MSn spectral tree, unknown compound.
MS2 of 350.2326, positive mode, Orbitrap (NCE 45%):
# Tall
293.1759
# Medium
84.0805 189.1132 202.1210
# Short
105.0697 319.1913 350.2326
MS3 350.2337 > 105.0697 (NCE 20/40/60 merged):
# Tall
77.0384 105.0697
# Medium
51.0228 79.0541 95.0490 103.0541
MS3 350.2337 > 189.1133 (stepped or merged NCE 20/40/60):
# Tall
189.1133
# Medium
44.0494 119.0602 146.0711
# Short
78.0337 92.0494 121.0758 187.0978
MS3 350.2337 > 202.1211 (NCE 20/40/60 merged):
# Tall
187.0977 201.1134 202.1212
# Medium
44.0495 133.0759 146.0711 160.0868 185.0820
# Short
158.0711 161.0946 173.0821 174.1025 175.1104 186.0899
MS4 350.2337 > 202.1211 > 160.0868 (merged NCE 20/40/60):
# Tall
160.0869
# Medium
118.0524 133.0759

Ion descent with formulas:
C21H28N5+ -(C13H19N5)-> C8H9+
C21H28N5+ -(C11H15N)-> C10H13N4+
C21H28N5+ -(C10H14N)-> C11H14N4+ -(C2H4N)-> C9H10N3+
adduct: [M+H]+
formula: C21H27N5
smiles: Cc1c(C)n(CCc2ccccc2)c2ncnc(N3CCN(C)CC3)c12
